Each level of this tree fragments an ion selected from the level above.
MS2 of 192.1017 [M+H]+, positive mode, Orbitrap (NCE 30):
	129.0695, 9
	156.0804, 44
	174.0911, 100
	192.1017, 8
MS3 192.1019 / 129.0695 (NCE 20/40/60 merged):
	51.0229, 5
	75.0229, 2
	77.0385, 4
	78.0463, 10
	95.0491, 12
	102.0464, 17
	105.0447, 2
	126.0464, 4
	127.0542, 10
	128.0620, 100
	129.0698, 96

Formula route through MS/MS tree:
C11H14NO2+, minus CH5NO2 gives C10H9+
1. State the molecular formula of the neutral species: C11H13NO2
2. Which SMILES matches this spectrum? O=C(O)c1ccccc1N1CCCC1
